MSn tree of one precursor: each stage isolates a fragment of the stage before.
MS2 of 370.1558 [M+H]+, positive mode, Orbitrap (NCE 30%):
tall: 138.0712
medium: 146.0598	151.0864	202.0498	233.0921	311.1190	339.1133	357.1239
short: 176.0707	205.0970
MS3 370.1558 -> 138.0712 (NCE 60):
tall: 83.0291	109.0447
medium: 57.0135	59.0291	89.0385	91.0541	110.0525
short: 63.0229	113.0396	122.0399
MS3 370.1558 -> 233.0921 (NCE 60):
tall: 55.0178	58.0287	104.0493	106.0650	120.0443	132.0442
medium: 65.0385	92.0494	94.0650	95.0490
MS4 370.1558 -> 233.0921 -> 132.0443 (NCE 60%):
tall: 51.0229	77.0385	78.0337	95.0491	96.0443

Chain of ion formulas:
C20H21FN3O3+ -(C12H12N2O3)-> C8H9FN+
C20H21FN3O3+ -(C8H8FN)-> C12H13N2O3+ -(C4H7NO2)-> C8H6NO+
FORMULA	C20H20FN3O3
SMILES	N1(c2ccc(F)c(C)c2)CC(C(=O)Nc2cccc(C(=O)NC)c2)CC1=O
